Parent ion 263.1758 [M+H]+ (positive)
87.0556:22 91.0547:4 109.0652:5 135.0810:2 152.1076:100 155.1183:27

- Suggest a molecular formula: C15H22N2O2
- Anyone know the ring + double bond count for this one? 6
- Functional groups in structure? urea, benzene ring
- Proposed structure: Cc1cccc(OCCNC(=O)NC2CCCC2)c1
- MS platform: Bruker timsTOF Pro 2
- Which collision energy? 20/40/60 eV combined
- CCS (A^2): 169.1
